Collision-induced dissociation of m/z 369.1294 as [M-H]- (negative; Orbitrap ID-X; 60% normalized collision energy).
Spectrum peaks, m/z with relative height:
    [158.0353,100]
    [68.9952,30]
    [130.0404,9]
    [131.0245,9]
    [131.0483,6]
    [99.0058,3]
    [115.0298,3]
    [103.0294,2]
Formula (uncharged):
C15H17F3N6O2
Any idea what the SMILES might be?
O=C(Nc1ccc(-n2cnnn2)cc1)N1CCCC(OCC(F)(F)F)C1
